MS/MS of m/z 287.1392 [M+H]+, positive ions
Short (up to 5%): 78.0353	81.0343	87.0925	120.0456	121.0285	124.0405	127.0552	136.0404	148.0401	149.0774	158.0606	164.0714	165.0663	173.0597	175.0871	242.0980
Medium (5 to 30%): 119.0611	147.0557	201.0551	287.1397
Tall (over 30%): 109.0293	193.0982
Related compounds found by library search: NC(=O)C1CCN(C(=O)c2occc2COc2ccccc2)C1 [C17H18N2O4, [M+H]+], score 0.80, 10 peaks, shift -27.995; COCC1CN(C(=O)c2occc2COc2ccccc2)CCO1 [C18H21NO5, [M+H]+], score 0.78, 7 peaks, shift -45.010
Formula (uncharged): C16H18N2O3
Give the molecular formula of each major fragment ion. 201.0551 C12H9O3+; 193.0982 C10H13N2O2+; 165.0663 C8H9N2O2+; 148.0401 C8H6NO2+; 147.0557 C8H7N2O+; 136.0404 C7H6NO2+; 119.0611 C7H7N2+; 109.0293 C6H5O2+
Identity: 1-[3-(phenoxymethyl)furan-2-carbonyl]pyrrolidin-3-amine
Molecular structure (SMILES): c1cccc(OCc2ccoc2C(=O)N2CCC(N)C2)c1
Instrument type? Bruker timsTOF Pro 2
Which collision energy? stepped 20/40/60 eV
Collision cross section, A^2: 167.6
